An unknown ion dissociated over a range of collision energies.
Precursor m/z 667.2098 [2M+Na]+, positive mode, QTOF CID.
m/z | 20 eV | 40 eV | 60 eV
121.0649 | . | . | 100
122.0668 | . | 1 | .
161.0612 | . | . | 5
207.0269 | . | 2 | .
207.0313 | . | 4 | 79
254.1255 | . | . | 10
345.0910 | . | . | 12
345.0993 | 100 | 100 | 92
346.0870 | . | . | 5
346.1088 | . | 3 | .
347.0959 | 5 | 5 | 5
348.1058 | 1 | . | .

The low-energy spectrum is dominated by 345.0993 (C14H18N4NaO3S+), the high-energy spectrum by 121.0649 (C8H9O+).
Fragments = 345.0993 C14H18N4NaO3S+, 207.0313 C6H8N4NaOS+, 121.0649 C8H9O+
Formula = C14H18N4O3S
Smiles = COc1cccc(CS(=O)(=O)NC2CCCn3ncnc32)c1
